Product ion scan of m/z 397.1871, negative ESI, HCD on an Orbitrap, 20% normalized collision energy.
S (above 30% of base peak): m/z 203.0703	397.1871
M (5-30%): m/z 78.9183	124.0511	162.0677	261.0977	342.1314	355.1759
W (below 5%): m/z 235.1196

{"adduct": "[M-H]-", "neutral_mass": "398.1954", "formula": "C21H26N4O4", "fragments": "355.1759 C19H23N4O3-, 342.1314 C17H18N4O4-, 235.1196 C11H15N4O2-, 203.0703 C12H11O3-, 124.0511 C5H6N3O-", "groups": "amide; benzene ring; pyrrolidine; pyrazole", "smiles": "CC(=O)Nc1cnn(C2CCN(C(=O)COc3cccc4c3OC(C)(C)C4)C2)c1"}
